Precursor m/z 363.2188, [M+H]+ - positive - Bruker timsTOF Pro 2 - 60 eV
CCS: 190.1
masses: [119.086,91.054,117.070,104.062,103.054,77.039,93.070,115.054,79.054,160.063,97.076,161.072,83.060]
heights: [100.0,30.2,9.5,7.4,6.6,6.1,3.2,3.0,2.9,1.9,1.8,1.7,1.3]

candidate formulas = C9H25F3N10O2 (+0.3 ppm), C10H29F2N8O2P (-1.1 ppm), C22H26N4O (+2.4 ppm); 36 CHNOPSFCl formulas within 10 ppm
formula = C22H26N4O
diagnostic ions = 91.054 = benzyl/tropylium, 77.039 = phenyl
smiles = Cc1ccc(C)c(CN2CCN(Cc3nc4ccccc4c(=O)[nH]3)CC2)c1
